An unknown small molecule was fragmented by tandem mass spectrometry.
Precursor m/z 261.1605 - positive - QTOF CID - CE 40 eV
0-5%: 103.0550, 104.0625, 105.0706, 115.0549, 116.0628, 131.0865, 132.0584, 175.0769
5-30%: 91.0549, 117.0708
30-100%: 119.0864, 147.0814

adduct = [M+H]+
formula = C15H20N2O2
smiles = Cc1cc2c(cc1C)OC(C(=O)N1CCC(N)C1)C2
